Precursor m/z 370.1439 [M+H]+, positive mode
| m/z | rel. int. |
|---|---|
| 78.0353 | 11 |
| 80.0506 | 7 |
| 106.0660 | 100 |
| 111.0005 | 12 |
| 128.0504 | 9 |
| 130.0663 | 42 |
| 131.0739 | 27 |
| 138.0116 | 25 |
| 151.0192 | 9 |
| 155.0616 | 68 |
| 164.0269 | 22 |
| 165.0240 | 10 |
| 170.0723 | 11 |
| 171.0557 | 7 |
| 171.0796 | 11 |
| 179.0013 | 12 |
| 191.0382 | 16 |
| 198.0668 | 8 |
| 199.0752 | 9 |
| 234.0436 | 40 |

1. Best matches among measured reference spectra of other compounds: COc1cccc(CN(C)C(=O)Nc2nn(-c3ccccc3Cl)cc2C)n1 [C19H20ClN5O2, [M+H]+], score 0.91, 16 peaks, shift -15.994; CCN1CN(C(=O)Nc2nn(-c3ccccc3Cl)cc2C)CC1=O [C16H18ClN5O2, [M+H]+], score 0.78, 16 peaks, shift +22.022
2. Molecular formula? C19H20ClN5O
3. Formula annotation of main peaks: 234.0436 C11H9ClN3O+; 191.0382 C10H8ClN2+; 106.0660 C7H8N+
4. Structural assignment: Cc1cn(-c2ccccc2Cl)nc1NC(=O)N(C)C(C)c1ccccn1
5. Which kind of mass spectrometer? Bruker timsTOF Pro 2
6. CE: 60 eV
7. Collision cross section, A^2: 186.9
